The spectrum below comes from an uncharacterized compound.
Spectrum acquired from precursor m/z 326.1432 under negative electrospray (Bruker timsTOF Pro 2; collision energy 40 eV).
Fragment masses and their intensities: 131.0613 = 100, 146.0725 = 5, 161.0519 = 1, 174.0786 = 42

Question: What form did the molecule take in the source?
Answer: [M-H]-
Question: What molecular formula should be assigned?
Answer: C17H18FN5O
Question: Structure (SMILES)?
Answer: COC(CNc1nnnn1-c1ccc(C)cc1)c1ccc(F)cc1
